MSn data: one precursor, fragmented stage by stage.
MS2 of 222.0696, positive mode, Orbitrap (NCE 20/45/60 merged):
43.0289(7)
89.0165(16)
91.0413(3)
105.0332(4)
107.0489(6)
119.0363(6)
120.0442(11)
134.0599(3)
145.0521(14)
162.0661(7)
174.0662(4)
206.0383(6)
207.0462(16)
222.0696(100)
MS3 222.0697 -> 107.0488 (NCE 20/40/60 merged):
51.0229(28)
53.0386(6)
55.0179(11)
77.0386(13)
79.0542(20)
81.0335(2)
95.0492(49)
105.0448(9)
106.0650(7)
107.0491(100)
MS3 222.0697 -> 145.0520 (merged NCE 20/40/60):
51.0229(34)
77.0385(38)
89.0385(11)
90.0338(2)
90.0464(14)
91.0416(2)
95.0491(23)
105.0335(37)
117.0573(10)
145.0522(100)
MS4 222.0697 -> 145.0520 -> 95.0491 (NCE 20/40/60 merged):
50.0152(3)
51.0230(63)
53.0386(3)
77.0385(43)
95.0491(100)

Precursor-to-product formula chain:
C10H12N3OS+ -(C3H5N3S)-> C7H7O+
1. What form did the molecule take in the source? [M+H]+
2. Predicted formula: C10H11N3OS
3. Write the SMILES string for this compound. COc1ccccc1-c1nc(SC)n[nH]1
